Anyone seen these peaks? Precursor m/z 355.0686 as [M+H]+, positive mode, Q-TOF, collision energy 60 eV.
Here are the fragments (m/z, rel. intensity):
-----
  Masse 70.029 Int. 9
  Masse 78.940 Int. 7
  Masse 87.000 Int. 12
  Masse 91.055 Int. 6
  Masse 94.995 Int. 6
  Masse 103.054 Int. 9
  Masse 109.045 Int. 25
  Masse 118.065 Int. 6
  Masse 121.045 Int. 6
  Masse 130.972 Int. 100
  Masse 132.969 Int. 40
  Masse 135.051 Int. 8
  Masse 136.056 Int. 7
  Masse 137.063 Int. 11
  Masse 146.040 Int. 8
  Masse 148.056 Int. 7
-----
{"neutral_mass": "354.0605", "precursor_ion": "C16H17ClFN2O2S+", "formula": "C16H16ClFN2O2S", "smiles": "O=C(NCc1ccc(Cl)s1)N1CCOC(c2ccc(F)cc2)C1"}
